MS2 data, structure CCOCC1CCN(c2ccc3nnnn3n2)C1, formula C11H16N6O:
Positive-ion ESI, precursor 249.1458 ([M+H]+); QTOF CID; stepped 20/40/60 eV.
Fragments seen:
Major, 30-100%: 249.147 [C11H17N6O+]	166.123. Moderate, 5-30%: 193.134	120.081	99.081 [C6H11O+]. Minor, 0-5%: 80.050 [C5H6N+]	147.092	84.082 [C5H10N+]	82.066 [C5H8N+]	133.076	122.097	77.039.
